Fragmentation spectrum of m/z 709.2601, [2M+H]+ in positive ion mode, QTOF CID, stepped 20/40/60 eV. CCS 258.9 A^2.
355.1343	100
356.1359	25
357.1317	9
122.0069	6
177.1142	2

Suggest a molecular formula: C17H18N6OS. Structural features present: amide, nitrile, thiophene, pyrimidine. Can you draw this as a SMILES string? CN(Cc1cc(C#N)cs1)C(=O)c1cc(C(C)(C)C)n2ncnc2n1.
